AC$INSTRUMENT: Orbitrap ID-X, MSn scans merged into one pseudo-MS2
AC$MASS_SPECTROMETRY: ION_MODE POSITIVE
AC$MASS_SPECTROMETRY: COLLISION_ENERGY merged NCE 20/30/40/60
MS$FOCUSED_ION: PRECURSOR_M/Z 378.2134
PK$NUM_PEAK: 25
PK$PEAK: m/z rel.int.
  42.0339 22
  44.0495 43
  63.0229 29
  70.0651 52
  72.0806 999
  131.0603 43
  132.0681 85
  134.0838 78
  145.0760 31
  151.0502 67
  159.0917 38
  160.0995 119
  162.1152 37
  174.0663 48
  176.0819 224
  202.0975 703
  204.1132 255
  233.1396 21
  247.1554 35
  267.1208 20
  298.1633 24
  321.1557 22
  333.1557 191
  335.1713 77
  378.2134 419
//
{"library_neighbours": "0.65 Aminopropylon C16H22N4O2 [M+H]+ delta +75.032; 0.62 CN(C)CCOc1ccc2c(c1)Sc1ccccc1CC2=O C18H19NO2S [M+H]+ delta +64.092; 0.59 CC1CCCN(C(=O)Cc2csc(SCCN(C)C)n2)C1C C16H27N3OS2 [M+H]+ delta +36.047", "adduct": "[M+H]+", "formula": "C18H27N5O4", "smiles": "COC(=O)C1CN(C(=O)NCc2ccnc(N3CCN(C)CC3)c2)CCO1"}
